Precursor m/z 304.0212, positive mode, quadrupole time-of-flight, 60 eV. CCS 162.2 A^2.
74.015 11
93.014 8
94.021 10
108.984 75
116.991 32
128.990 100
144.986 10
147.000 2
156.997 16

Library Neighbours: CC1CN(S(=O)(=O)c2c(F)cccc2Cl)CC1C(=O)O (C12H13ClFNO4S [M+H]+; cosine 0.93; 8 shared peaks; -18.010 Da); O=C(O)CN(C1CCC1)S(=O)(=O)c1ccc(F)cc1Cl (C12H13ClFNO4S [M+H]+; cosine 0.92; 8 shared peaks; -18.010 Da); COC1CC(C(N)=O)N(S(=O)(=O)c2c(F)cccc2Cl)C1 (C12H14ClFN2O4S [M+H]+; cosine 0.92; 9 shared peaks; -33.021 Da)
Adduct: [M+H-H2O]+
Formula: C12H13ClFNO4S
Fragments: 156.997 C6H5O3S+, 128.990 C6H3ClF+, 108.984 C6H2Cl+, 94.021 C6H3F+, 93.014 C6H2F+, 74.015 C6H2+
Smiles: c1(S(=O)(=O)NC2CCC(C(=O)O)C2)ccc(F)cc1Cl
